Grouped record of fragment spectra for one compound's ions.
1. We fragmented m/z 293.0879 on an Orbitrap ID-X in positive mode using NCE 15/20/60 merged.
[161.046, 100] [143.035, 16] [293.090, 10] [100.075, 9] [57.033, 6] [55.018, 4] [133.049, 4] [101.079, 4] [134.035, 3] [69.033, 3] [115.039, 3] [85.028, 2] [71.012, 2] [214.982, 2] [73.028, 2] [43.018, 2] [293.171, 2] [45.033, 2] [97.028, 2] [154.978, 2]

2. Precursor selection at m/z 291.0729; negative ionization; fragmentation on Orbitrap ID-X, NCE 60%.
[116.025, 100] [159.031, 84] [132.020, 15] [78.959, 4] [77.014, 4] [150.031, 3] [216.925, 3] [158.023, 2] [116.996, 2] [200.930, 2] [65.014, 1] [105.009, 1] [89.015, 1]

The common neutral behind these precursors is 292.0806 from 293.0879 as [M+H]+; 292.0802 from 291.0729 as [M-H]-.
1. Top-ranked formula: C12H12N4O5
2. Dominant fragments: from the [M+H]+ precursor, 161.046 C7H5N4O+; 143.035 C7H3N4+; 133.049 C5H9O4+; 57.033 C3H5O+; 55.018 C3H3O+
3. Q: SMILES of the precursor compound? N#Cc1cn(C2OC(CO)C(O)C2O)c2nc[nH]c(=O)c12
4. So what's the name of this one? Jaspamycin
